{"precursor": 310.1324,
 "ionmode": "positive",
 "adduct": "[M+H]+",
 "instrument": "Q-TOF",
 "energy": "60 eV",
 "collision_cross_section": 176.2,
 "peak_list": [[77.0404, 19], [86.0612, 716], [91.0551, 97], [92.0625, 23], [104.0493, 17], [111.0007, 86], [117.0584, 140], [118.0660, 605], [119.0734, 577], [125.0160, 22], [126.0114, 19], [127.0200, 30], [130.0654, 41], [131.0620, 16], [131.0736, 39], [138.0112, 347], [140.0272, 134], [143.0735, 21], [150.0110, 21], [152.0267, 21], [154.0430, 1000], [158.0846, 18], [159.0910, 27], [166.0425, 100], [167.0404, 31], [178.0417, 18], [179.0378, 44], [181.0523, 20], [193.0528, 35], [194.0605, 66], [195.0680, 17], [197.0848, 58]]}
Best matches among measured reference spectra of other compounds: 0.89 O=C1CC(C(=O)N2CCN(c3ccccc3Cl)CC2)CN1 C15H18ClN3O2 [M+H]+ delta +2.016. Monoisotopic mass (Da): 309.1244. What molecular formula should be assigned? C15H20ClN3O2. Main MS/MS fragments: 154.0430 C8H9ClN+; 138.0112 C7H5ClN+; 119.0734 C8H9N+; 118.0660 C8H8N+; 86.0612 C4H8NO+. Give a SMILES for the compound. O=C(C1CNCCO1)N1CCN(c2ccccc2Cl)CC1.
